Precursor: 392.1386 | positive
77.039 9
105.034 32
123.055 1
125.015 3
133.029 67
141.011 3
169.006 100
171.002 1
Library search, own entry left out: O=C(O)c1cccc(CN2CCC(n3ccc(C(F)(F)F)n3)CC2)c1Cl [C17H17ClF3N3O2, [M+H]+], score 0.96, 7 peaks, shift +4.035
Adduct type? [M+H]+
Which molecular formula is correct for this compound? C19H22ClN3O4
Top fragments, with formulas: 169.006 C8H6ClO2+; 141.011 C7H6ClO+; 133.029 C8H5O2+; 105.034 C7H5O+; 77.039 C6H5+
Resolved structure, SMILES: COC1(c2nc(C3CC3)no2)CCN(Cc2cccc(C(=O)O)c2Cl)CC1
Name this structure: 2-chloro-3-{[4-(3-cyclopropyl-1,2,4-oxadiazol-5-yl)-4-methoxypiperidin-1-yl]methyl}benzoic acid
MS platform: Bruker timsTOF Pro 2
Which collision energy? 60 eV
Collision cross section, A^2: 196.5
